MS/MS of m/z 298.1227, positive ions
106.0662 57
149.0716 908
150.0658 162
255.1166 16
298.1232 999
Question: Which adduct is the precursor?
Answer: [M+H]+
Question: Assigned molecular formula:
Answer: C13H19N3O3S
Question: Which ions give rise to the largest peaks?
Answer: 149.0716 C8H9N2O+; 106.0662 C7H8N+
Question: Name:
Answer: 3-(1,1-dioxo-1lambda6-thiolan-3-yl)-3-methyl-1-[(6-methylpyridin-3-yl)methyl]urea
Question: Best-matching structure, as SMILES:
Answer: Cc1ccc(CNC(=O)N(C)C2CCS(=O)(=O)C2)cn1
Question: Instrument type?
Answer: Bruker timsTOF Pro 2
Question: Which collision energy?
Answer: 20 eV
Question: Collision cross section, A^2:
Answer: 164.1
